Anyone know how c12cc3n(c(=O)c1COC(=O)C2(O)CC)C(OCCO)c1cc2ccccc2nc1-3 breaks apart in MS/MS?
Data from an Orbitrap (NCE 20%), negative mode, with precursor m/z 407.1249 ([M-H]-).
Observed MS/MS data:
m/z  I(rel)  annotation
44.9977  3  CHO2-
301.0967  4
318.0995  100
333.1225  4
344.0786  4  C20H12N2O4-
345.1230  6  C21H17N2O3-
363.1329  4
